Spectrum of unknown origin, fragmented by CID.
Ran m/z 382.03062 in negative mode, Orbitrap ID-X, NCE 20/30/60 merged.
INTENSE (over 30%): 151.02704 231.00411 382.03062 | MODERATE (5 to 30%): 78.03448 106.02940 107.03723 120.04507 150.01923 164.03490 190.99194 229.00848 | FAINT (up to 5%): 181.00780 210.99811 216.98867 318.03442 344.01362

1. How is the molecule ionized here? [M-H]-
2. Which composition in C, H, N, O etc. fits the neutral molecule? C15H8F7NO3
3. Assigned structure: O=C(O)c1cc(NCc2c(F)c(F)c(C(F)(F)F)c(F)c2F)ccc1O
4. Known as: Nelonemdaz
